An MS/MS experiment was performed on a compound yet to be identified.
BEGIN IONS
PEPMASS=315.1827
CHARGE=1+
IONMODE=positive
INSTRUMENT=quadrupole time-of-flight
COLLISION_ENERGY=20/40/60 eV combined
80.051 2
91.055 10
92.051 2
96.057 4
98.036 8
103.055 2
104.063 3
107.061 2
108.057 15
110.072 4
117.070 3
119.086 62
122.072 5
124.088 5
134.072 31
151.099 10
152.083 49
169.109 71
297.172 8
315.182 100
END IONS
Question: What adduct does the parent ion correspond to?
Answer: [M+H]+
Question: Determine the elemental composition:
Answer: C17H22N4O2
Question: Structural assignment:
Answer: Cc1ccc(C)c(CC(=O)NCC2CCC(c3ncn[nH]3)O2)c1
